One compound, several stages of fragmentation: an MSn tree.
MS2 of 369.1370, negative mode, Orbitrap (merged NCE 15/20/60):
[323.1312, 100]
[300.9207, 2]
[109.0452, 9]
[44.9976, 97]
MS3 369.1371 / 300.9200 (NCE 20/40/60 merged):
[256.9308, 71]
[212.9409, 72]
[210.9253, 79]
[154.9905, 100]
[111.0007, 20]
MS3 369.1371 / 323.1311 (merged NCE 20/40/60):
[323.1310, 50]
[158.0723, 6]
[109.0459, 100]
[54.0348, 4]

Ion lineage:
C19H18FN4O3-, minus CH2O2 gives C18H16FN4O-
1. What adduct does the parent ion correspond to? [M+HCOO]-
2. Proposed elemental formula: C18H17FN4O
3. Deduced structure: Cn1nc(-c2ccccn2)cc1CNC(=O)Cc1ccc(F)cc1
